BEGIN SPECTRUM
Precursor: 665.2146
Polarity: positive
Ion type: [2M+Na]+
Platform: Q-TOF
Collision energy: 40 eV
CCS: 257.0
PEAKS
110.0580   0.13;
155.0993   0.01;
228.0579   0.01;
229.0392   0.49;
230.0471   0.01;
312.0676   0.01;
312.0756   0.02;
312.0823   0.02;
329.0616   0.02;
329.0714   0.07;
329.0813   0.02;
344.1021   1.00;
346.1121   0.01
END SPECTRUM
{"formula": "C15H16FN3O4", "fragments": "344.1021 C15H16FN3NaO4+; 110.0580 C4H9NNaO+", "smiles": "COCC(C)(NC(=O)c1ccn(-c2cccc(F)c2)n1)C(=O)O"}
